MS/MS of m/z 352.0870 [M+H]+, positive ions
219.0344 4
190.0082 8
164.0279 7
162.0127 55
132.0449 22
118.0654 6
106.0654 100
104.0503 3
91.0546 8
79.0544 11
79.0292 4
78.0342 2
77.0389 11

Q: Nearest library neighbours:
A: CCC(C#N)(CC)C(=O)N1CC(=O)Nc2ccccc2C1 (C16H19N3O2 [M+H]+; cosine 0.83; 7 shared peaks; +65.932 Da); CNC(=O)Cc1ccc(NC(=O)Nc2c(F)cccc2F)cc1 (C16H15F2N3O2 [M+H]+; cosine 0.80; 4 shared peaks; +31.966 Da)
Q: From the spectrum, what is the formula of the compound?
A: C17H13N5O2S
Q: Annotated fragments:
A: 162.0127 C7H4N3S+; 132.0449 C8H6NO+; 106.0654 C7H8N+; 79.0544 C6H7+; 77.0389 C6H5+
Q: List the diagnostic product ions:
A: 91.0546 = benzyl/tropylium; 77.0389 = phenyl
Q: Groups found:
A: amide, lactam, benzene ring, thiazole, pyrimidine
Q: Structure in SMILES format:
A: O=C1CN(C(=O)c2cnc(-c3ncccn3)s2)Cc2ccccc2N1
Q: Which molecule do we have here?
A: 4-[2-(pyrimidin-2-yl)-1,3-thiazole-5-carbonyl]-2,3,4,5-tetrahydro-1H-1,4-benzodiazepin-2-one
Q: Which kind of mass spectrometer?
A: Bruker timsTOF Pro 2
Q: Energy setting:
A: 60 eV
Q: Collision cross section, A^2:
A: 178.5
